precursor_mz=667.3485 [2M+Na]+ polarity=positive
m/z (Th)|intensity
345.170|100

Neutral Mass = 322.1794
Formula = C19H22N4O
Instrument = Bruker timsTOF Pro 2
Collision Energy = stepped 20/40/60 eV
Ccs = 248.5
